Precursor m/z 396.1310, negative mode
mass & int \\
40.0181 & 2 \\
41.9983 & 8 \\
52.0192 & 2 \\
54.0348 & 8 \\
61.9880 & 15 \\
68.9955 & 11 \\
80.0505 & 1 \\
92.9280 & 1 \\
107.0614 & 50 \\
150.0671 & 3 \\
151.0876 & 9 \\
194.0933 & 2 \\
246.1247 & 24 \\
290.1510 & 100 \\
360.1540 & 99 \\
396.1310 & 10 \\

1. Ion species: [M+Cl]-
2. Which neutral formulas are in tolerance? C16H22F3N3O3 (+0.8 ppm), C12H24N7O4P (-3.2 ppm), C10H23F3N7O2P (+3.6 ppm), C14H27F3NO4P (-3.8 ppm), C10H27N5O7S (-4.2 ppm); 31 CHNOPSFCl formulas within 5 ppm
3. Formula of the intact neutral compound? C16H22F3N3O3
4. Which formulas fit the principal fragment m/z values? 360.1540 C16H21F3N3O3-, 290.1510 C15H20N3O3-, 246.1247 C13H16N3O2-, 107.0614 C6H7N2-, 68.9955 CF3-
5. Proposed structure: CC1Cc2c(C(=O)NC3CCC(O)(C(F)(F)F)CC3)n[nH]c2C(C)O1
6. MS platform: Orbitrap ID-X, MSn scans merged into one pseudo-MS2
7. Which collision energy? stepped or merged NCE 20/30/40/60
